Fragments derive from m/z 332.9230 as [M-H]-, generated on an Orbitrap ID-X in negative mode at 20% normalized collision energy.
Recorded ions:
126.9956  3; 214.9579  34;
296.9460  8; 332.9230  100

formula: C12H8Cl2O3S2
groups: sulfone; ketone; benzene ring; thiophene; aryl chloride
smiles: O=C(CS(=O)(=O)c1ccc(Cl)cc1)c1ccc(Cl)s1
